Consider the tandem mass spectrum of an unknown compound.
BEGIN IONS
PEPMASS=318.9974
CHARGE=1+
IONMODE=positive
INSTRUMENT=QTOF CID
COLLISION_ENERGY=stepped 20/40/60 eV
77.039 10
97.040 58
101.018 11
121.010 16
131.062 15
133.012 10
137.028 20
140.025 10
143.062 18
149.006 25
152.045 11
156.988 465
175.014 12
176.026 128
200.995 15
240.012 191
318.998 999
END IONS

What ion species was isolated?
[M+H]+
Predicted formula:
C11H11ClN2O3S2
Compound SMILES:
CS(=O)(=O)Cc1noc(CSc2cccc(Cl)c2)n1
